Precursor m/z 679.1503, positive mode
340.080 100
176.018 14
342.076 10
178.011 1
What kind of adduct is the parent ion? [2M+H]+. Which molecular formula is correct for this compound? C14H17N3O3S2. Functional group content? amide, sulfonamide, benzene ring, pyrrolidine. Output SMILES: Cc1ccc2snc(C(=O)N3CCC(CS(N)(=O)=O)C3)c2c1. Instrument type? Bruker timsTOF Pro 2. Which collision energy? 20/40/60 eV combined. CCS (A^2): 238.4.
